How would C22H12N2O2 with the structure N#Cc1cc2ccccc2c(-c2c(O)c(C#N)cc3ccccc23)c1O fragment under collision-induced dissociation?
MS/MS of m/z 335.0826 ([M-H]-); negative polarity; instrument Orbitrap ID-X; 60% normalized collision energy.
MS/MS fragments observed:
peaks = [(41.9982, 2), (65.9981, 30), (279.0689, 5), (280.0766, 10), (289.0772, 5), (307.0641, 6), (308.0717, 17), (316.0642, 45), (317.0720, 100), (335.0828, 23)]
